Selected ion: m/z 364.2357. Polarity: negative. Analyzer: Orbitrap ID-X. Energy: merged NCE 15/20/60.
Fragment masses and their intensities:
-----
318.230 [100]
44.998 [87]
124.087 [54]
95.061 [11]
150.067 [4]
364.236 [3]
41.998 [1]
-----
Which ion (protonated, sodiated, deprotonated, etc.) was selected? [M+HCOO]-
Anyone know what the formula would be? C17H29N5O
Proposed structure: CCc1cc(CNC(=O)NC2CCN(C3CCCC3)CC2)[nH]n1
